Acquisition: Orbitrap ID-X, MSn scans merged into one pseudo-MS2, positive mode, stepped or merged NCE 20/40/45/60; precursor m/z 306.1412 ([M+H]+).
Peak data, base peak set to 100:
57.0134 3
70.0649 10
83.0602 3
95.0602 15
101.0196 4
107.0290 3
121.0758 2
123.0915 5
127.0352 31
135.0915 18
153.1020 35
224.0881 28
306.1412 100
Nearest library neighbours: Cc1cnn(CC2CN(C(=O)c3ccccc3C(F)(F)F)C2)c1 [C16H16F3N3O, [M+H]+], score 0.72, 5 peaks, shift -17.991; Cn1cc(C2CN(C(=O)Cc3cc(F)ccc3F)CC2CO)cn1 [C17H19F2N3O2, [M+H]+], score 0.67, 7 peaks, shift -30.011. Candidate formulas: C16H17F2N3O (-0.1 ppm), C8H19ClF3N7 (-1.1 ppm), C13H24ClN3OS (+3.5 ppm), C13H18F3N3O2 (-3.9 ppm), C12H24N3O2PS (+4.1 ppm); 13 CHNOPSFCl formulas within 5 ppm. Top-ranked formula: C16H17F2N3O. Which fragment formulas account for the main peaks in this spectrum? 224.0881 C12H12F2NO+, 135.0915 C8H11N2+, 127.0352 C7H5F2+, 123.0915 C7H11N2+, 95.0602 C5H7N2+, 83.0602 C4H7N2+, 70.0649 C4H8N+. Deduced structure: C1C(Cn2cc(C)cn2)CN1C(=O)Cc1ccc(F)cc1F. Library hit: 2-(2,4-difluorophenyl)-1-{3-[(4-methyl-1H-pyrazol-1-yl)methyl]azetidin-1-yl}ethan-1-one.
